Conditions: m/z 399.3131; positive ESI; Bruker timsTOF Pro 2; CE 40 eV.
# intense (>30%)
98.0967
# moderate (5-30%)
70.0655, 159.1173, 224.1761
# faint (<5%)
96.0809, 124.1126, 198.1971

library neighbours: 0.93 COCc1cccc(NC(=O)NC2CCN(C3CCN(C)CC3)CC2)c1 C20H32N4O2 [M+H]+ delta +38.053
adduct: [M+H]+
neutral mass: 398.3046
formula: C24H38N4O
smiles: c12ccc(C(C)NC(=O)NC3CCN(C4CCN(C)CC4)CC3)cc1CCCC2
